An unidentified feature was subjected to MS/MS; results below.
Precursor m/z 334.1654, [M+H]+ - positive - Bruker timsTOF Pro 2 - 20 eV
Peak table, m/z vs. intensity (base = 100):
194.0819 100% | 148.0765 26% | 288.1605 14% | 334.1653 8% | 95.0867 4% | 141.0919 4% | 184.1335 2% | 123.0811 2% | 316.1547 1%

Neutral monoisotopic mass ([M+H]+): 334.1654 - 1.0073 = 333.1581 Da
37 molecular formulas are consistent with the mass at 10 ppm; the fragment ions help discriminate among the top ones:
C11H23N7O3S -0.6 ppm, 100%
C18H23NO5 +1.5 ppm, 100%
C12H24N5O4P +4.6 ppm, 100%
Equal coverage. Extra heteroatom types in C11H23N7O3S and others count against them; C18H23NO5 stands (+1.5 ppm, RDBE 8).
Annotated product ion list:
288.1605 C17H22NO3+, loss of formic acid (or H2O + CO) (CH2O2)
194.0819 C10H12NO3+, loss of C8H12O2
148.0765 C9H10NO+, loss of C9H14O4
141.0919 C8H13O2+, loss of C10H11NO3
95.0867 C7H11+, loss of C11H13NO5
Matched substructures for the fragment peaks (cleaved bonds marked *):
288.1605 *C1c2ccccc2OCCN1C(=O)CCC1CCOCC1
194.0819 *N1CCOc2ccccc2C1C(=O)O
148.0765 *C1c2ccccc2OCCN1*
141.0919 *C(=O)CCC1CCOCC1
Result: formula C18H23NO5, SMILES O=C(O)C1c2ccccc2OCCN1C(=O)CCC1CCOCC1
